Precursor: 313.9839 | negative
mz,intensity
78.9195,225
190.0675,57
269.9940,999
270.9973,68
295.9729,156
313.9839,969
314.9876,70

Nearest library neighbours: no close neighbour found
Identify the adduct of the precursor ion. [M-H]-
If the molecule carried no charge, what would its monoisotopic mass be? 314.9906
Which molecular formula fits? C12H11BrFNO3
Can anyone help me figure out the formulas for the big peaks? 295.9729 C12H8BrFNO2-; 269.9940 C11H10BrFNO-; 190.0675 C11H9FNO-; 78.9195 Br-
Give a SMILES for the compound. O=C(O)C1CC1C(=O)NCc1cc(F)cc(Br)c1
Identity: 2-{[(3-bromo-5-fluorophenyl)methyl]carbamoyl}cyclopropane-1-carboxylic acid
Instrument: Bruker timsTOF Pro 2
Which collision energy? 20 eV
Collision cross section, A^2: 164.2
